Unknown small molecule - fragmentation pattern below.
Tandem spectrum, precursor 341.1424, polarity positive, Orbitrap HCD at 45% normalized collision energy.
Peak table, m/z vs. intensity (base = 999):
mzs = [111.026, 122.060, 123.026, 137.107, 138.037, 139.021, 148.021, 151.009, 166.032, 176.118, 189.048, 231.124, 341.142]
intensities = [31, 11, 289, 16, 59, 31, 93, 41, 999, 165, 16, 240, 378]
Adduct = [M+H]+
Formula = C18H20N4OS
Smiles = CC(C)(C)c1cn2nc(C(=O)N3CCc4sccc4C3)ccc2n1
